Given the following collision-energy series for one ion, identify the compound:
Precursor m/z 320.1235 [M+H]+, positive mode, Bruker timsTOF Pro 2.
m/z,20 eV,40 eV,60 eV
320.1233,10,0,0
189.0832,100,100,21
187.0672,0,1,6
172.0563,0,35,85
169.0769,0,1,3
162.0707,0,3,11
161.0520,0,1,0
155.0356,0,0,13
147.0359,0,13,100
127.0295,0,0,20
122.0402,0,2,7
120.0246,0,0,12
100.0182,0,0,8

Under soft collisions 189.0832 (C11H10FN2+) leads; under hard collisions 147.0359 (C8H4FN2+) leads.
1. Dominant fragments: 189.0832 C11H10FN2+; 172.0563 C11H7FN+; 162.0707 C10H9FN+; 147.0359 C8H4FN2+; 127.0295 C8H3N2+; 120.0246 C7H3FN+
2. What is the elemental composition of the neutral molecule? C16H18FN3OS
3. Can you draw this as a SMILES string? N#Cc1c(F)cccc1N1CCCC1C(=O)N1CCSCC1
